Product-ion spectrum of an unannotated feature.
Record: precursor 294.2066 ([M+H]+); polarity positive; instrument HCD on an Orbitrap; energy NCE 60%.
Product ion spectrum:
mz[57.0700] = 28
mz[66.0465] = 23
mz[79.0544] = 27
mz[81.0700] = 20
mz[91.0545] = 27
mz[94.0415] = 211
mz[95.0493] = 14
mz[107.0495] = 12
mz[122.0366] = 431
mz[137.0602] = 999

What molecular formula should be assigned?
C17H27NO3
Deduced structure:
O=C(CCCCCCCC)NCc1ccc(O)c(OC)c1
Molecule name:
Nonivamide
